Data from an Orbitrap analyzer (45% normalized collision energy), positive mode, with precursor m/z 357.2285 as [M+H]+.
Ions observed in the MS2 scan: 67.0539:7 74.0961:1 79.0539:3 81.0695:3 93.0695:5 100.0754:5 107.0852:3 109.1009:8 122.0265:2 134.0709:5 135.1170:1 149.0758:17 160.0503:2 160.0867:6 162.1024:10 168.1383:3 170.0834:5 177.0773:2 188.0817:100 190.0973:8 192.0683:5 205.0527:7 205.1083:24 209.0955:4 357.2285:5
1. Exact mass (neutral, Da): 356.2212
2. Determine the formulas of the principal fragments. 205.1083 C10H13N4O+, 188.0817 C10H10N3O+, 162.1024 C9H12N3+
3. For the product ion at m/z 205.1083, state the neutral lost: C10H16O
4. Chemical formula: C20H28N4O2
5. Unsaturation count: 9
6. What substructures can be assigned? amide; pyridine; pyrazole
7. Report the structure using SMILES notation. CCn1ncc2cc(C(=O)NC3CCC4(CCOCC4)CC3)c(C)nc21
